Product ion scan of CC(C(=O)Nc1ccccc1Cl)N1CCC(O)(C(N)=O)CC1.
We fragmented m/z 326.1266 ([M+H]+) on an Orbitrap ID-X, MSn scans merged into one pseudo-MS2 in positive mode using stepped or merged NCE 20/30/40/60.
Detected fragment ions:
Large [above 30% of base peak] at m/z 56.0494,126.0912,171.1128.
Medium [5-30%] at m/z 98.0599,326.1266.
Small [below 5%] at m/z 55.0542.
